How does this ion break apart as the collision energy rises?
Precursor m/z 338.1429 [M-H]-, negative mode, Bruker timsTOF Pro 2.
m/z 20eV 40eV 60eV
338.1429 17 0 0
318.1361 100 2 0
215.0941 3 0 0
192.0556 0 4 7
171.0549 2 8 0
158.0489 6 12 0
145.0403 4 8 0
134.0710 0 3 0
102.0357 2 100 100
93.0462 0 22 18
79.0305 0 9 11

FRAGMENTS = 318.1361 C18H16N5O-; 93.0462 C5H5N2-; 79.0305 C4H3N2-
FORMULA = C18H18FN5O
SMILES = N#Cc1cccc(C(=O)NCC2CC(F)CN2Cc2cncnc2)c1
